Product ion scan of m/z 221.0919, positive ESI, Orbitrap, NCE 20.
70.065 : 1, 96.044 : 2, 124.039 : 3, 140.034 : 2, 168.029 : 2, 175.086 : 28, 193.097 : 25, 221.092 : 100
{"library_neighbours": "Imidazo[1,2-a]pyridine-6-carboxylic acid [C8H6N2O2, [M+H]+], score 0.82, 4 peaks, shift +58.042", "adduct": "[M+H]+", "formula": "C11H12N2O3", "fragments": "193.097 C10H13N2O2+; 175.086 C10H11N2O+; 124.039 C6H6NO2+", "neutral_losses": "CO (carbon monoxide) to 193.097, CH2O2 (formic acid (or H2O + CO)) to 175.086", "rdbe": "7", "smiles": "O=C(O)c1cccc(C(=O)N2CCCC2)n1"}
